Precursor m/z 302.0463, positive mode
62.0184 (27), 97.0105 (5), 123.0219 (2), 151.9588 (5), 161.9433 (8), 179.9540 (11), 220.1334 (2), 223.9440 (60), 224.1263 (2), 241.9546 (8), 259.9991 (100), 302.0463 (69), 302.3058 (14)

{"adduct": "[M+H]+", "candidate_formulas": "C6H10F3N7S2 (-0.3 ppm), C8H8FN7O3S (-1.0 ppm), C9H16ClNO6S (+1.1 ppm), C12H13Cl2N3O2 (+1.8 ppm), C8H11ClF3N5S (+4.8 ppm); 25 CHNOPSFCl formulas within 5 ppm", "formula": "C12H13Cl2N3O2", "fragments": "259.9991 C9H8Cl2N3O2+", "neutral_losses": "C3H6 (propene) to 259.9991", "smiles": "Cc1n[nH]c(=O)n1-c1cc(OC(C)C)c(Cl)cc1Cl", "instrument": "Orbitrap ID-X", "collision_energy": "NCE 20"}
